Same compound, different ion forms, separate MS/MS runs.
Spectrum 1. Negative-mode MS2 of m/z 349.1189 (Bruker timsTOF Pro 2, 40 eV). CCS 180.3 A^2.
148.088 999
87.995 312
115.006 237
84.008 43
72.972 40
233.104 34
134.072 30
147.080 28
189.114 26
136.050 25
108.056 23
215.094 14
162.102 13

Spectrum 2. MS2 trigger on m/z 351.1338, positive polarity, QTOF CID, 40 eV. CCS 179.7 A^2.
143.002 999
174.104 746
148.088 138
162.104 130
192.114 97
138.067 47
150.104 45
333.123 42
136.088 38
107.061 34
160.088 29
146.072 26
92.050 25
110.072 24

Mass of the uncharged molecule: 350.1262 from 349.1189 as [M-H]-, 350.1265 from 351.1338 as [M+H]+.
1. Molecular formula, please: C15H19ClN6O2
2. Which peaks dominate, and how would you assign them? from the [M-H]- precursor, 233.104 C11H13N4O2-, 148.088 C8H10N3-, 134.072 C7H8N3-, 115.006 C4H4ClN2-, 84.008 C3H2NO2-
3. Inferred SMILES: Cn1ncc(Cl)c1C(=O)NCC1CCC(c2nc(C3CC3)n[nH]2)O1
